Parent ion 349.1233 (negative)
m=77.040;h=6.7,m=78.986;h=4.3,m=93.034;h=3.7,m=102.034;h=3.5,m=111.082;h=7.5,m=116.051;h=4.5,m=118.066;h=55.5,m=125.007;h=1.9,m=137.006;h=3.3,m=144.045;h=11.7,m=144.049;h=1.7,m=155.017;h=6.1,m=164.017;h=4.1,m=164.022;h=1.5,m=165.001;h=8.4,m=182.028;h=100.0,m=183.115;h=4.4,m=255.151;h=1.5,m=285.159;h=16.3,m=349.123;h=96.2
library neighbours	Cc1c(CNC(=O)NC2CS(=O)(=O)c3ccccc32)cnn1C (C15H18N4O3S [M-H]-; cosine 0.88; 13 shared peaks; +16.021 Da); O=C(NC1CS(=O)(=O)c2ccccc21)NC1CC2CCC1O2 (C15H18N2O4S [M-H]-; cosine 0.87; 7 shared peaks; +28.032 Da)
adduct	[M-H]-
candidate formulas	C17H22N2O4S (+1.6 ppm), C18H18N6S (-2.3 ppm), C11H23N6O3PS (+4.5 ppm), C10H16F6N6O (+4.6 ppm); 82 CHNOPSFCl formulas within 10 ppm
formula	C17H22N2O4S
fragments	285.159 C17H21N2O2-; 182.028 C8H8NO2S-; 118.066 C8H8N-
smiles	C=C(C)C1OCCC1CNC(=O)NC1CS(=O)(=O)c2ccccc21
name	1-(1,1-dioxo-2,3-dihydro-1lambda6-benzothiophen-3-yl)-3-{[2-(prop-1-en-2-yl)oxolan-3-yl]methyl}urea
instrument	Bruker timsTOF Pro 2
collision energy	20/40/60 eV combined
ccs	184.0
